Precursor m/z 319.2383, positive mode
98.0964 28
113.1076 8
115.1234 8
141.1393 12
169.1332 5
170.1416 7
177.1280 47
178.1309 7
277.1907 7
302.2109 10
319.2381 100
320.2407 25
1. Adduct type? [M+H]+
2. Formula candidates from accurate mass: C19H30N2O2 (+0.9 ppm), C17H29F3N2 (+8.6 ppm), C16H34N2O2S (-9.7 ppm); 10 CHNOPSFCl formulas within 10 ppm
3. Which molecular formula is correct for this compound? C19H30N2O2
4. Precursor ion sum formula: C19H31N2O2+
5. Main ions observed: 302.2109 C19H28NO2+; 277.1907 C16H25N2O2+; 177.1280 C12H17O+; 170.1416 C9H18N2O+; 141.1393 C8H17N2+; 115.1234 C6H15N2+; 113.1076 C6H13N2+; 98.0964 C6H12N+
6. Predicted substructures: amide, primary amine, benzene ring, piperidine
7. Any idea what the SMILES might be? c1(C)ccc(C(C)C)c(OC(C)C(=O)N2CCC(N)CC2C)c1
8. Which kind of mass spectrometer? Bruker timsTOF Pro 2
9. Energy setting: 20 eV
10. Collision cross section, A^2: 181.9
